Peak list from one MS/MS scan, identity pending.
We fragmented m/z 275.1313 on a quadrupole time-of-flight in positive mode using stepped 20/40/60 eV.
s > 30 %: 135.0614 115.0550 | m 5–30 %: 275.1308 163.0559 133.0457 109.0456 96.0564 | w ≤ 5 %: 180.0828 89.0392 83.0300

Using [M+H]+, the arithmetic 275.1313 - 1.0073 gives 274.1240 Da for M.
Accurate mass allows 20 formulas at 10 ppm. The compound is C14H15FN4O (+3.8 ppm, 9 rings plus double bonds).
Fragment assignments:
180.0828 C10H11FNO+, loss of C4H5N3
163.0559 C10H8FO+, loss of C4H8N4
135.0614 C9H8F+, loss of C5H8N4O
133.0457 C9H6F+, loss of C5H10N4O
109.0456 C7H6F+, loss of C7H10N4O; fluorobenzyl
Taken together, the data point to CC(NC(=O)C1(c2ccccc2F)CC1)c1nc[nH]n1 (C14H15FN4O).
